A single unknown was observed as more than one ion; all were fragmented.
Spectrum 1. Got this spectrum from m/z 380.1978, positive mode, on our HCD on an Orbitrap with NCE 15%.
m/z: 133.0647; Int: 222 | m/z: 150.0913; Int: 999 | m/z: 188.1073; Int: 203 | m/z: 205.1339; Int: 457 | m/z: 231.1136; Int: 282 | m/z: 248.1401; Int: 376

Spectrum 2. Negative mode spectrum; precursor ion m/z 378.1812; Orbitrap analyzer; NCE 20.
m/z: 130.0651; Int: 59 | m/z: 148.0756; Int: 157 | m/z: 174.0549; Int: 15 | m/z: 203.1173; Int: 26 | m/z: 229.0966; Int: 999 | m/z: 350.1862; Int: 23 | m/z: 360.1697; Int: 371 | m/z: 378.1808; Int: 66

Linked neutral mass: 379.1905 from 380.1978 as [M+H]+, 379.1885 from 378.1812 as [M-H]-
Formula	C22H25N3O3
Fragments	from the [M-H]- precursor, 360.1697 C22H22N3O2-, 229.0966 C13H13N2O2-, 148.0756 C9H10NO-, 130.0651 C9H8N-
Smiles	O=C(NCc1cccc(NC(=O)C2CCC2)c1)NC1c2ccccc2CC1O
